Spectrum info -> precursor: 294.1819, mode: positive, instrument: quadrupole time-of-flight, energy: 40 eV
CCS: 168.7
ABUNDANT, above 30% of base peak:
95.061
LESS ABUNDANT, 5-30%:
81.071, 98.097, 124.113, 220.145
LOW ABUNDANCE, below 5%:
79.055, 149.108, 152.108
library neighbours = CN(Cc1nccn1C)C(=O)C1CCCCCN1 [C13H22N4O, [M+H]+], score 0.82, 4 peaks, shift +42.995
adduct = [M+H]+
formula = C15H23N3O3
smiles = n1cccn1C(C)C(=O)NC1(C(=O)OCC)CCCCC1
name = ethyl 1-[2-(1H-pyrazol-1-yl)propanamido]cyclohexane-1-carboxylate
